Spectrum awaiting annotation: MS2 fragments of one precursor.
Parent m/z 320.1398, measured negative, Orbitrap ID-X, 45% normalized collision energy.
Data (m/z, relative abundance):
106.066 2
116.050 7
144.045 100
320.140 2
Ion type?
[M-H]-
Molecular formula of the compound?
C19H19N3O2
Assigned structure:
CN(CCNC(=O)c1cc(=O)[nH]c2ccccc12)c1ccccc1
